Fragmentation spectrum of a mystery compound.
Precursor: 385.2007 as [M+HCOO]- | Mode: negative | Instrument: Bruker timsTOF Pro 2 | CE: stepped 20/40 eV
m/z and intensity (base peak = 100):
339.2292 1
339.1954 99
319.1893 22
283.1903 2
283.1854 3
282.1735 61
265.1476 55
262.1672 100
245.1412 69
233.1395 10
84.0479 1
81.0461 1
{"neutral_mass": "340.2023", "precursor_ion": "C16H26FN6O4-", "fragments": "339.1954 C15H24FN6O2-; 282.1735 C13H21FN5O-; 265.1476 C13H18FN4O-; 262.1672 C13H20N5O-; 245.1412 C13H17N4O-", "neutral_losses": "CH2O2 (formic acid from the adduct) to 339.1954", "formula": "C15H25FN6O2", "rdbe": "6", "groups": "amide, tertiary amine, urea, pyrrolidine, pyrazole", "smiles": "CNC(=O)NCCC(=O)NCC1CC(F)CN1Cc1ccnn1C"}
